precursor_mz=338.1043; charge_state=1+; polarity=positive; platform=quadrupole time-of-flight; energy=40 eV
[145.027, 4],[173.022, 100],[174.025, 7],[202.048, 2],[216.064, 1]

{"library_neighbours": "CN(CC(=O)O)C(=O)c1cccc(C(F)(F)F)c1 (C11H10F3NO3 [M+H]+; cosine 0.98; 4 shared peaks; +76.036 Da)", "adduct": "[M+H]+", "formula": "C14H18F3NO3S", "fragments": "173.022 C8H4F3O+; 145.027 C7H4F3+", "groups": "amide, sulfone, benzene ring, trifluoromethyl", "smiles": "CC(C)(C)S(=O)(=O)CCNC(=O)c1cccc(C(F)(F)F)c1", "name": "N-[2-(2-methylpropane-2-sulfonyl)ethyl]-3-(trifluoromethyl)benzamide"}
